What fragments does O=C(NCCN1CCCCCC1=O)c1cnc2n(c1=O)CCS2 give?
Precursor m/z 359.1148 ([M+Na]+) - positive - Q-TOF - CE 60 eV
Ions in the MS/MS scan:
- +++ (over 30%): 140.108 [C8H14NO+]
- ++ (5 to 30%): 97.066 [C6H9O+] 112.114 133.050 169.058 181.005 181.011
- + (up to 5%): 69.070 [C5H9+] 96.080 [C6H10N+] 119.050 179.031 181.102 192.039 [C8H6N3O3+] 207.105
